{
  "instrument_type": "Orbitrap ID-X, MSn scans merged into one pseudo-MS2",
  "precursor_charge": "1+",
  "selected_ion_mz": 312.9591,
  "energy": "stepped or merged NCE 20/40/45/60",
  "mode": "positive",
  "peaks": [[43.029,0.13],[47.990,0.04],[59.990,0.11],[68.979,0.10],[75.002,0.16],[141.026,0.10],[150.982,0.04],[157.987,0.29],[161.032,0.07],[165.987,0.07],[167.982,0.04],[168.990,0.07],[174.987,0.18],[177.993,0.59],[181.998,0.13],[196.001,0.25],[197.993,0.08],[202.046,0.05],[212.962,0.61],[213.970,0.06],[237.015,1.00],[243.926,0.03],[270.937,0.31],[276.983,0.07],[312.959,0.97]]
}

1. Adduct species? [M+H]+
2. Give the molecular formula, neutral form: C8H4ClF3N4S2
3. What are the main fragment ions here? 212.962 C6H3ClF3NS+, 177.993 C6H3F3NS+, 157.987 C6H2F2NS+
4. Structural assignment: Nc1nnc(Sc2ncc(C(F)(F)F)cc2Cl)s1
5. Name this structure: 5-{[3-chloro-5-(trifluoromethyl)-2-pyridinyl]sulfanyl}-1,3,4-thiadiazol-2-amine
